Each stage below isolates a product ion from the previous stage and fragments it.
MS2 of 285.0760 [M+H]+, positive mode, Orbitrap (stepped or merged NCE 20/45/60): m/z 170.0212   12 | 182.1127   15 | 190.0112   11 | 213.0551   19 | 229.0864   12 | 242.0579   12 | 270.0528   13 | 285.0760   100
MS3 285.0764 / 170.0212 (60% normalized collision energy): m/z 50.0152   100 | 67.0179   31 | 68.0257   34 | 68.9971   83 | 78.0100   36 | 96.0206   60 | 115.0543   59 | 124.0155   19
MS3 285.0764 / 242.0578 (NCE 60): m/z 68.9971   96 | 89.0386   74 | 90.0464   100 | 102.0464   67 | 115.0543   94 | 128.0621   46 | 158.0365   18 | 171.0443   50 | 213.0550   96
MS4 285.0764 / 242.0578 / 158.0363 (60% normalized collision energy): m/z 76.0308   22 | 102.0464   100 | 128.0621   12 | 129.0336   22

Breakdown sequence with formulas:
C16H13O5+, minus C2H3O gives C14H10O4+
1. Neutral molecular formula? C16H12O5
2. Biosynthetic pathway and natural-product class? Shikimates and Phenylpropanoids / Isoflavonoids / Isoflavones
3. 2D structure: COc1ccc(-c2coc3cc(O)cc(O)c3c2=O)cc1
4. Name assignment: biochanin A
